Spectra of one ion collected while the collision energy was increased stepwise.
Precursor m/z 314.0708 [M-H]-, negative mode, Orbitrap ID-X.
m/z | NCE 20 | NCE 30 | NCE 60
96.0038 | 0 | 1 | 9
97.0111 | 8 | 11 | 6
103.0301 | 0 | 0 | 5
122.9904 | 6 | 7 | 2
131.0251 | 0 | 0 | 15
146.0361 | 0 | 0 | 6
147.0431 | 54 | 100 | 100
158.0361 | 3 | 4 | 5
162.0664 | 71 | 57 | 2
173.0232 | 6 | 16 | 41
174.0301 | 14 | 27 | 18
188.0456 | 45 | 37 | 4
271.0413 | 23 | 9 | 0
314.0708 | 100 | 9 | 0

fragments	97.0111 C5H5S-
formula	C14H13N5O2S
smiles	COc1cc(NC(=O)Cc2cccs2)cc(-n2cnnn2)c1
name	N-[3-methoxy-5-(1H-tetraazol-1-yl)phenyl]-2-(2-thienyl)acetamide
